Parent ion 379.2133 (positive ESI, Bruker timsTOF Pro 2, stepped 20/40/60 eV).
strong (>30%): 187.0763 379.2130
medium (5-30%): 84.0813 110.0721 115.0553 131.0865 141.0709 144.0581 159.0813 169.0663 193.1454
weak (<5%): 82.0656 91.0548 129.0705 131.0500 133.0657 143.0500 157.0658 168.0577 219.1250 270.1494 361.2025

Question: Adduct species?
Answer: [M+H]+
Question: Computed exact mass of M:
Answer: 378.2056
Question: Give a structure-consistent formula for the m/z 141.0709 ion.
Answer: C11H9+
Question: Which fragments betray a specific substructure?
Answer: 84.0813 = tetrahydropyridinium (piperidine type)
Question: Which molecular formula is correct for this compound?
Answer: C22H26N4O2
Question: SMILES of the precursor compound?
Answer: CN(c1cccnn1)C1CCN(C(=O)C2CC23CCOc2ccccc23)CC1
